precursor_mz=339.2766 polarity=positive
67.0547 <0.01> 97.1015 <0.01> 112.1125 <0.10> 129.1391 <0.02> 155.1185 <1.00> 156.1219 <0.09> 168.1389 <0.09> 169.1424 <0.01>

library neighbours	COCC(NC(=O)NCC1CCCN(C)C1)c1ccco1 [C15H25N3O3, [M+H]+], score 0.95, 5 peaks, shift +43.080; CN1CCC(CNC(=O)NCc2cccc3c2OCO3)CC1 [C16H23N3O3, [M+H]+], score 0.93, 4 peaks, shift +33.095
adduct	[M+H]+
candidate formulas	C11H34N10S (+1.4 ppm), C18H34N4O2 (+3.4 ppm), C13H32F2N8 (-7.3 ppm), C11H31FN10O (+8.0 ppm); 7 CHNOPSFCl formulas within 10 ppm
formula	C18H34N4O2
smiles	CN(C)C1CCC(NC(=O)NCCNC(=O)CC2CCCCC2)C1
instrument	Bruker timsTOF Pro 2
collision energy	40 eV
ccs	191.2
